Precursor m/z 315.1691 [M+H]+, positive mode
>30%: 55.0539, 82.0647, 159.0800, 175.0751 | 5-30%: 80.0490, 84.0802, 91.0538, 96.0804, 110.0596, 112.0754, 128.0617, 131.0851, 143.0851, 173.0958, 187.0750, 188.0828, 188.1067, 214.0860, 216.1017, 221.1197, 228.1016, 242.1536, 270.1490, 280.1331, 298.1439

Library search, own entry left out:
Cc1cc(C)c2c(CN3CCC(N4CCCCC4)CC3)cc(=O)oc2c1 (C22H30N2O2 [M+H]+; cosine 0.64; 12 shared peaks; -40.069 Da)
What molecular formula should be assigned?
C18H22N2O3
Compound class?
Phenylpropanoids and polyketides > Coumarins and derivatives
Translate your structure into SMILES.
Cc1ccc2c(CN3CCC(C(N)=O)CC3)cc(=O)oc2c1C
MS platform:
Orbitrap ID-X
CE:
NCE 60
